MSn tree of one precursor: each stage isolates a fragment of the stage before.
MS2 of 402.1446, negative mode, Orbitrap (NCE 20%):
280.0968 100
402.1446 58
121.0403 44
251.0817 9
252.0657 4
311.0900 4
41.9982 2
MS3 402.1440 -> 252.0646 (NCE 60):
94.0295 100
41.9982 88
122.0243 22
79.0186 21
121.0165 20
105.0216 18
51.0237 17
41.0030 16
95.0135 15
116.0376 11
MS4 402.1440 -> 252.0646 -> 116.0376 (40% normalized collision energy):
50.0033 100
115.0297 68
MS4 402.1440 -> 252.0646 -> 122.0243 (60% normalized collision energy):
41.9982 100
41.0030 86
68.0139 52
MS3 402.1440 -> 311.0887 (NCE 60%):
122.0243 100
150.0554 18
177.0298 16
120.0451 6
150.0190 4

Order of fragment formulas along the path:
C23H20N3O4- -(C8H10N2O)-> C15H10NO3- -(C9H6O)-> C6H4NO2-
C23H20N3O4- -(C7H7)-> C16H13N3O4-
Q: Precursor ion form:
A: [M-H]-
Q: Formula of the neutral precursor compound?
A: C23H21N3O4
Q: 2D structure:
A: O=C(NC(Cc1ccccc1)C(=O)Nc1ccc2c(c1)OCCO2)c1cccnc1
